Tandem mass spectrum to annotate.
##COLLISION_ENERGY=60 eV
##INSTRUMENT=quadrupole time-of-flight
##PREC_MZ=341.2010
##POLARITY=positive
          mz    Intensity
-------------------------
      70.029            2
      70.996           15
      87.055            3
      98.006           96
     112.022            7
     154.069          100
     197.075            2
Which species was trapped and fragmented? [M+H]+. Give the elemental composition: C16H28N4O2S. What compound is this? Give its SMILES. CC(NC(=O)NCc1csc(C(C)(C)C)n1)C(=O)NC(C)(C)C.
